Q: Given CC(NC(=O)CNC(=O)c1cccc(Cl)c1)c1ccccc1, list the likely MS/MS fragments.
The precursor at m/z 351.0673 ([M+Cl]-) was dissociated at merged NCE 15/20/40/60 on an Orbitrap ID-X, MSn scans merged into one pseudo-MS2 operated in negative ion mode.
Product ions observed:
{"masses": [41.998, 98.012, 111.001, 132.045, 150.012, 168.022, 175.088, 194.001, 203.082, 315.089, 351.066],
 "heights": [6, 5, 5, 4, 5, 7, 4, 4, 11, 100, 15]}
